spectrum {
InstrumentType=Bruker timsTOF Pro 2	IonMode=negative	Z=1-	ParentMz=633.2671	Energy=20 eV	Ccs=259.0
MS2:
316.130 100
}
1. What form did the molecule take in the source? [2M-H]-
2. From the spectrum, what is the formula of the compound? C16H19N3O4
3. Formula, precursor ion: C32H37N6O8-
